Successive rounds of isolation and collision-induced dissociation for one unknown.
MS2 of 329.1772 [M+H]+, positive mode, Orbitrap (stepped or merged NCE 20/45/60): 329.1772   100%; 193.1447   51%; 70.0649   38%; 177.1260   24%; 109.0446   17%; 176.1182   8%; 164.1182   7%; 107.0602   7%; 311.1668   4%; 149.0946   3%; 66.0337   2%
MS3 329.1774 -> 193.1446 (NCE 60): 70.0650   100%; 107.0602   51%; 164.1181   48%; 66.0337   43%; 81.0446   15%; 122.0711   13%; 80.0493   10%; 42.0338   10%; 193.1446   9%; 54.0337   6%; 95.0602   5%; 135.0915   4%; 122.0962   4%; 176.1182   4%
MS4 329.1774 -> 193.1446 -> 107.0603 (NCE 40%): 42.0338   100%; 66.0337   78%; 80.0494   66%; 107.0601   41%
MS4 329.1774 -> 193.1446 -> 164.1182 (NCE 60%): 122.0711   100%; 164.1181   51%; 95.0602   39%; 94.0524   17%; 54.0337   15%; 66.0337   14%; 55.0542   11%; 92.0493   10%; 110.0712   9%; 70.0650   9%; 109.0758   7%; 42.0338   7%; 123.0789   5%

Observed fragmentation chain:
C18H22FN4O+ -(C8H5FO)-> C10H17N4+ -(C4H10N2)-> C6H7N2+
C18H22FN4O+ -(C8H5FO)-> C10H17N4+ -(CH3N)-> C9H14N3+
1. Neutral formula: C18H21FN4O
2. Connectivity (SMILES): Cc1cc(N2CCCC2)nc(CNC(=O)Cc2ccc(F)cc2)n1
